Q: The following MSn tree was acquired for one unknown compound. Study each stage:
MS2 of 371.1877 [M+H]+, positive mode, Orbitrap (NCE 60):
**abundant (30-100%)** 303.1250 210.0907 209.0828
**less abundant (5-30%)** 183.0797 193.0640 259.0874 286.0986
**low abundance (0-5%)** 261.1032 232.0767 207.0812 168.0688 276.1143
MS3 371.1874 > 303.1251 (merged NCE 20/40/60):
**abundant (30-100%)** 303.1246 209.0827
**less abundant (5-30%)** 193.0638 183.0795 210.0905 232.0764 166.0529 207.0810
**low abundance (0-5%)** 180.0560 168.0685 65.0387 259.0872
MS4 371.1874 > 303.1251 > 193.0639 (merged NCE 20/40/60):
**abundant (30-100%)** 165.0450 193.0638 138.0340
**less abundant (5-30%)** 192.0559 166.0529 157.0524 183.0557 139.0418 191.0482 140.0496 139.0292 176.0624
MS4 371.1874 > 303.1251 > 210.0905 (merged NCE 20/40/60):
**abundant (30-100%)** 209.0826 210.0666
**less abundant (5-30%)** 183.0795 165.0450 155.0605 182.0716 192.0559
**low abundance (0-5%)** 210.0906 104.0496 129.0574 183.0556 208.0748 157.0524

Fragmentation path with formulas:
C23H23N4O+ -(C5H8)-> C18H15N4O+
{"formula": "C23H22N4O", "smiles": "Nc1ncnc2c1c(-c1ccc(Oc3ccccc3)cc1)cn2C1CCCC1"}
